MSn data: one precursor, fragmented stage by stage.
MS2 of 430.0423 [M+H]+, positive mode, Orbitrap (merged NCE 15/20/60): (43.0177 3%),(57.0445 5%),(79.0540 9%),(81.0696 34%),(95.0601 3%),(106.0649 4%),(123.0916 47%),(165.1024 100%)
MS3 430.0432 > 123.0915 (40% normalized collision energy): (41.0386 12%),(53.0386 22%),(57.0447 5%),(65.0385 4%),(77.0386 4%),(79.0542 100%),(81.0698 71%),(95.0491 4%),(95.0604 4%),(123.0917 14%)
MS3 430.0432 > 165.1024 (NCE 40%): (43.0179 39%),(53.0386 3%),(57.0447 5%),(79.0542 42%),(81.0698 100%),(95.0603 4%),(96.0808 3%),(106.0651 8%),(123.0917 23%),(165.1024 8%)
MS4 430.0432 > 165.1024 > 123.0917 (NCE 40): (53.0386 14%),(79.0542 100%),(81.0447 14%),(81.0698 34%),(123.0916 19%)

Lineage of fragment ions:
C16H21BrN3O4S+ -(C9H10BrNO4S)-> C7H11N2+
C16H21BrN3O4S+ -(C7H8BrNO3S)-> C9H13N2O+ -(C2H2O)-> C7H11N2+
formula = C16H20BrN3O4S
smiles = COc1ccc(S(=O)(=O)NC2(c3noc(C)n3)CCCCC2)cc1Br
